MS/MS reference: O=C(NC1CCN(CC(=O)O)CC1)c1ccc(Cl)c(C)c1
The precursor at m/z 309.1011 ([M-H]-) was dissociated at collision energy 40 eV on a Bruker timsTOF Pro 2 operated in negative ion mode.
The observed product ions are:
125.016:100 140.071:3 167.027:3 168.021:10 208.053:14 251.096:5 265.111:12 309.102:12
Collision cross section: 174.0
